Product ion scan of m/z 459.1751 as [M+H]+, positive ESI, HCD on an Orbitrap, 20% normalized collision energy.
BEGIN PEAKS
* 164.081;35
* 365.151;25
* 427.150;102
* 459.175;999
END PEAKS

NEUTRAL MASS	458.1678
CANDIDATE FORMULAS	C22H21F3N6O2 (0.0 ppm), C19H25ClF6N4 (+1.4 ppm), C23H30F3O2PS (+4.8 ppm); 134 CHNOPSFCl formulas within 5 ppm
FORMULA	C22H21F3N6O2
FRAGMENTS	427.150 C21H18F3N6O+
CLASS	Benzenoids > Benzene and substituted derivatives > Anilides
GROUPS	amide; methoxy; aniline nitrogen; benzene ring; pyridine; pyrimidine; trifluoromethyl
SMILES	C=CC(=O)Nc1cc(C)ccc1Nc1nc(Nc2cc(OC)ncc2C)ncc1C(F)(F)F
